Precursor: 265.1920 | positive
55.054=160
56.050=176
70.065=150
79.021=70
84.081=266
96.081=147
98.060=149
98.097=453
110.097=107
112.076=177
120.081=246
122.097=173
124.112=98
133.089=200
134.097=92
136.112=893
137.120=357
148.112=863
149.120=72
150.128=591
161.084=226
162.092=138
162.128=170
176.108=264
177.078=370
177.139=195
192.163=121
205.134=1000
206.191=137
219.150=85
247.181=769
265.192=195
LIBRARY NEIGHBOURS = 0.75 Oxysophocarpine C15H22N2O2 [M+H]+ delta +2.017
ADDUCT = [M+H]+
FORMULA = C15H24N2O2
FRAGMENTS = 247.181 C15H23N2O+, 205.134 C12H17N2O+, 150.128 C10H16N+, 148.112 C10H14N+, 136.112 C9H14N+
NP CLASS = Alkaloids / Lysine alkaloids / Quinolizidine alkaloids
SMILES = C1CC2CN3C(=O)CCCC3C3CCC[N+]([O-])(C1)C23
NAME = Oxymatrine
MAIN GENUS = Sophora
INSTRUMENT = Orbitrap ID-X
COLLISION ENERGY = NCE 60
